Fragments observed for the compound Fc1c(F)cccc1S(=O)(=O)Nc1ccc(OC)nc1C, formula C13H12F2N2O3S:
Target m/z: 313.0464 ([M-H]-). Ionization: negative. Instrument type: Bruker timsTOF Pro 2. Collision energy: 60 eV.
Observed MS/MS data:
s (>30%): [93.0139 [C6H2F-]	113.0203 [C6H3F2-]]
m (5-30%): [73.0075 [C6H-]]
Collision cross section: 174.1
